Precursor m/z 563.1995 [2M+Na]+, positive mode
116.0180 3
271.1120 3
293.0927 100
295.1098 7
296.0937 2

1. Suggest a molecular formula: C12H18N2O3S
2. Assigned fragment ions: 293.0927 C12H18N2NaO3S+, 116.0180 C4H6NOS+
3. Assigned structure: O=C1CSCN1CC(=O)N1CCOCC1C1CC1
4. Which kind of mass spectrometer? Bruker timsTOF Pro 2
5. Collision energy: 20/40/60 eV combined
6. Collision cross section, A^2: 227.0
